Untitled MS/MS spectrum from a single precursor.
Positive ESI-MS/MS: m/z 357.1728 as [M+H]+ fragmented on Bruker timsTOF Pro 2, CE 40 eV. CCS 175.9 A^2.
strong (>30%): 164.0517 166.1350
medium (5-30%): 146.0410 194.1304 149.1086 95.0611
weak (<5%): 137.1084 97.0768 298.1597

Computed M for [M+H]+: 357.1728 - 1.0073 = 356.1655
formula_candidates=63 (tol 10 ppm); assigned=C19H21FN4O2; error=+1.9 ppm; rdbe=11
Fragment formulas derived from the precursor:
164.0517 C9H7FNO+, loss of C10H15N3O
146.0410 C9H5FN+, loss of C10H17N3O2
Portions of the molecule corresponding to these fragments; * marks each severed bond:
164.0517 *C1CC(=O)Nc2cc(F)ccc21
Matched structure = 7-fluoro-4-{3-[(1-methyl-1H-pyrazol-4-yl)methyl]pyrrolidine-1-carbonyl}-1,2,3,4-tetrahydroquinolin-2-one, C19H21FN4O2, Cn1cc(CC2CCN(C(=O)C3CC(=O)Nc4cc(F)ccc43)C2)cn1
